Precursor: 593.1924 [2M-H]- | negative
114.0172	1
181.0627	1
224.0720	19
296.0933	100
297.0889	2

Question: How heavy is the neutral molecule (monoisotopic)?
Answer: 297.1001
Question: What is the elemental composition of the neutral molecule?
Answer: C17H15NO4
Question: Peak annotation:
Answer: 296.0933 C17H14NO4-; 224.0720 C14H10NO2-
Question: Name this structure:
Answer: 3-({3-methylnaphtho[1,2-b]furan-2-yl}formamido)propanoic acid
Question: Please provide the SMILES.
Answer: Cc1c(C(=O)NCCC(=O)O)oc2c1ccc1ccccc12
Question: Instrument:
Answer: Bruker timsTOF Pro 2
Question: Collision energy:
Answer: 40 eV
Question: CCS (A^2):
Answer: 222.1
